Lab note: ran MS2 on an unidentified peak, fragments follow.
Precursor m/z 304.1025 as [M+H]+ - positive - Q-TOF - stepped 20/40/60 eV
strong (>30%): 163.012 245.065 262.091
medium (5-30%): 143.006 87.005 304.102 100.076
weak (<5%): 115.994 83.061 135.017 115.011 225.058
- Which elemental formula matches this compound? C11H12F3N5O2
- Elucidated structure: CC(=O)NC(C)(C)c1noc(-c2[nH]ncc2C(F)(F)F)n1
